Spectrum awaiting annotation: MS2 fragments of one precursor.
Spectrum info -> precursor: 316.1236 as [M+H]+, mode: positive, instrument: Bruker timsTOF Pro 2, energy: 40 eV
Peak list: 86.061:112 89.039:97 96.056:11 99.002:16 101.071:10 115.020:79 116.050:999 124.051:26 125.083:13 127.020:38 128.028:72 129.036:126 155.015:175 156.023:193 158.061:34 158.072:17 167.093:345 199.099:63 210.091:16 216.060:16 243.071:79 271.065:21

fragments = 167.093 C7H11N4O+; 156.023 C5H6N3OS+; 116.050 C8H6N+
formula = C15H17N5OS
rdbe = 10
smiles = Cc1nnc(SCc2ccccc2C#N)n1CC(=O)N(C)C
